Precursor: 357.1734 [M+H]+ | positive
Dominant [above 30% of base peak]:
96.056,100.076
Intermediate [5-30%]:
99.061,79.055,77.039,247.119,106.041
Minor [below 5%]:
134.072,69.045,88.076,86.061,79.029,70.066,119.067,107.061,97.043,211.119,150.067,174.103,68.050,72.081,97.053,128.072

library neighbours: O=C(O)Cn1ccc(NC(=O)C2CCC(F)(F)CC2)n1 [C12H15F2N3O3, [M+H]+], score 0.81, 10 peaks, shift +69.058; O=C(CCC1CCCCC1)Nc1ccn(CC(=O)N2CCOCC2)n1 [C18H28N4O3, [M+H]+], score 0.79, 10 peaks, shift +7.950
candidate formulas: C16H22F2N4O3 (+0.4 ppm), C20H30Cl2O (-3.5 ppm), C14H27F2N2O4P (-4.3 ppm); 60 CHNOPSFCl formulas within 10 ppm
formula: C16H22F2N4O3
fragments: 100.076 C5H10NO+, 99.061 C6H8F+, 96.056 C4H6N3+
diagnostic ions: 100.076 = methylene-morpholinium
smiles: C1CC(F)(F)CCC1C(=O)Nc1ccn(CC(=O)N2CCOCC2)n1
name: 4,4-difluoro-N-{1-[2-(morpholin-4-yl)-2-oxoethyl]-1H-pyrazol-3-yl}cyclohexane-1-carboxamide
instrument: Bruker timsTOF Pro 2
collision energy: 60 eV
ccs: 191.6
